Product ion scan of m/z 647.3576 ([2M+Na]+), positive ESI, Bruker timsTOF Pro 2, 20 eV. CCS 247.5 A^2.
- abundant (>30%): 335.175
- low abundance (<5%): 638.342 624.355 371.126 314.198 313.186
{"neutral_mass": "312.1838", "formula": "C19H24N2O2"}
